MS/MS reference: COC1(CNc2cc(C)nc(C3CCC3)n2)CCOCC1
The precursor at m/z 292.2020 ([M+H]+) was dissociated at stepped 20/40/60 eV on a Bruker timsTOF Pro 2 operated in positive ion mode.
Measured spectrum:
> 97.065 6 [C6H9O+];
> 119.061 5 [C7H7N2+];
> 120.069 3 [C7H8N2+];
> 136.087 20 [C7H10N3+];
> 148.088 5 [C8H10N3+];
> 149.097 4;
> 202.134 22 [C12H16N3+];
> 204.114 11 [C11H14N3O+];
> 230.166 4 [C14H20N3+];
> 232.145 68 [C13H18N3O+];
> 260.176 51 [C15H22N3O+];
> 292.203 100 [C16H26N3O2+]
CCS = 178.7
